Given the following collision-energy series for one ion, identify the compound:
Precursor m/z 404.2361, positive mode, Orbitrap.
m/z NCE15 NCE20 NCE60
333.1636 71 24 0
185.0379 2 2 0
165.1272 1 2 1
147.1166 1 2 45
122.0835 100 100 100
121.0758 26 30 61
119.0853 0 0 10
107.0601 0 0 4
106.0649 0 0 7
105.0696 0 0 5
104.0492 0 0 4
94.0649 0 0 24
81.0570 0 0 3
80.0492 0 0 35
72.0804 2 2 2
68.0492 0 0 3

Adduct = [M+H]+
Formula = C22H33N3O2S
Smiles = Cc1c(C)c(C)c(S(=O)(=O)NCC(c2cccn2C)N2CCCC2)c(C)c1C
